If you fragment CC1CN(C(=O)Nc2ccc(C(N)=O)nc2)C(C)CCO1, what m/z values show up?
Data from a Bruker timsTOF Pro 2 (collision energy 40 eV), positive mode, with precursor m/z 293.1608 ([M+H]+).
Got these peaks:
84.045:65 91.029:4 102.055:78 109.040:8 114.055:14 119.025:100 137.035:7 147.020:60 148.051:3 156.103:4 164.046:8 176.083:41 190.098:3 248.140:10
